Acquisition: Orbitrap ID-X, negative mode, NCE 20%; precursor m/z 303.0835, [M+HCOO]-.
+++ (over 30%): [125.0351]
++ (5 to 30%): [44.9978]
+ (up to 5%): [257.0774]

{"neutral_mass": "258.0852", "formula": "C10H14N2O6", "class": "Nucleosides, nucleotides, and analogues / Pyrimidine nucleosides", "name": "3-Methyluridine", "smiles": "Cn1c(=O)ccn(C2OC(CO)C(O)C2O)c1=O"}
